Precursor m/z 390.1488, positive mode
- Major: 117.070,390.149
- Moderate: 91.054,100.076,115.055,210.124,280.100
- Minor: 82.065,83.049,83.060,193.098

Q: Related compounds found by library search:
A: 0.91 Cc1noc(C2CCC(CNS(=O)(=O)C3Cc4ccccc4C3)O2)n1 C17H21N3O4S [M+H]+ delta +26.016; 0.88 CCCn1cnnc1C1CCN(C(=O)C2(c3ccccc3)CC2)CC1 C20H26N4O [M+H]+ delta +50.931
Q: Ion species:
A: [M+H]+
Q: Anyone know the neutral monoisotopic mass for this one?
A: 389.1409
Q: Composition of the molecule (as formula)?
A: C19H23N3O4S
Q: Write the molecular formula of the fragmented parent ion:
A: C19H24N3O4S+
Q: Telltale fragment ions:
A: 91.054 = benzyl/tropylium
Q: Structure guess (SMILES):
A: N(CC1CCC(c2nc(C3CC3)no2)O1)S(=O)(=O)C1Cc2ccccc2C1
Q: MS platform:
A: Bruker timsTOF Pro 2
Q: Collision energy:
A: 20/40/60 eV combined
Q: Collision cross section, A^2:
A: 186.4
